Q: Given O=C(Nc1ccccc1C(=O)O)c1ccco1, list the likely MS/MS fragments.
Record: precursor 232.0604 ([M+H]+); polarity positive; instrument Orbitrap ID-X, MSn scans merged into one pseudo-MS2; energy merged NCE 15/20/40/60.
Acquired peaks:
# intense, > 30 %
90.0337 / 95.0126 / 146.0236 / 214.0499
# moderate, 5–30 %
63.0228 / 64.0181 / 65.0384 / 92.0493 / 120.0442
# faint, ≤ 5 %
81.0333
